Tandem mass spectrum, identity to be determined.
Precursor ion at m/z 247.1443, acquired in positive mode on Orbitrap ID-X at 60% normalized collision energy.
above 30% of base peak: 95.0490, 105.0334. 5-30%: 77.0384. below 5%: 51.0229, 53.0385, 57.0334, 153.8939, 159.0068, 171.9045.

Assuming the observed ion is [M+H]+, M is 247.1443 - 1.0073 = 246.1370 Da.
Formula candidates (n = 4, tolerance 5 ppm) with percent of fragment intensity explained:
C14H18N2O2 +0.8 ppm, 97%
C11H19FN2O3 -3.8 ppm, 30%
C9H19ClN6 +4.3 ppm, 61%
m/z 95.0490 fits C6H7O+ from C14H18N2O2 but has no sub-formula in C9H19ClN6.
Formula C14H18N2O2 matches the most product ion signal (+0.8 ppm, 7 rings plus double bonds).
Formulas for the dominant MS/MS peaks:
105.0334 C7H5O+, loss of C7H14N2O; benzoyl
95.0490 C6H7O+, loss of C8H12N2O
77.0384 C6H5+, loss of C8H14N2O2; phenyl
57.0334 C3H5O+, loss of C11H14N2O
53.0385 C4H5+, loss of C10H14N2O2
Interpreted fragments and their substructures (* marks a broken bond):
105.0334 *C(=O)c1ccccc1
77.0384 *c1ccccc1
57.0334 *C(=O)CC
Matched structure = Sunifiram, C14H18N2O2, CCC(=O)N1CCN(C(=O)c2ccccc2)CC1
What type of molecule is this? Benzene and substituted derivatives / Benzoic acids and derivatives
